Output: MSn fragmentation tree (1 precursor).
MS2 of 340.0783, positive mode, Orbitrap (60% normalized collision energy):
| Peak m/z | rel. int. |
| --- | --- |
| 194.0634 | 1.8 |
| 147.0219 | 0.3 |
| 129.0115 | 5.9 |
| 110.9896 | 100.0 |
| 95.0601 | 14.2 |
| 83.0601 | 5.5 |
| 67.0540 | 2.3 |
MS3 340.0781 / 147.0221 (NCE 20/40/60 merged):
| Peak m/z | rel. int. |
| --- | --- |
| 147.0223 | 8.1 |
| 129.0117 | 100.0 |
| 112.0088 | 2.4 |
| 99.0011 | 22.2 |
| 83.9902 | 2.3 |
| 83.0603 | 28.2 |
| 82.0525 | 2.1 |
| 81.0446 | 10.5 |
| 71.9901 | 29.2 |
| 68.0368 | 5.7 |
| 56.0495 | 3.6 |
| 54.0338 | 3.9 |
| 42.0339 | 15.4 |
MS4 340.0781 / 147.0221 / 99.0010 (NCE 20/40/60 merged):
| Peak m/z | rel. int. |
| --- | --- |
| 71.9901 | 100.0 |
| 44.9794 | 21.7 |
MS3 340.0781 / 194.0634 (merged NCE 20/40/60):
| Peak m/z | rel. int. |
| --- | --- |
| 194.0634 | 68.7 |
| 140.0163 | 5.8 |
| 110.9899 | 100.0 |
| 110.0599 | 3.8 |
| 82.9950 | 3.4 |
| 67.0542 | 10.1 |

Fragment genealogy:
C14H18N3O3S2+, minus C10H11NOS gives C4H7N2O2S+, minus CH4O2 gives C3H3N2S+
C14H18N3O3S2+, minus C4H6N2O2S gives C10H12NOS+
1. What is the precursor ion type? [M+H]+
2. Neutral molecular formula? C14H17N3O3S2
3. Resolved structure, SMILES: Cn1ccnc1S(=O)(=O)C1CCN(C(=O)c2ccsc2)CC1
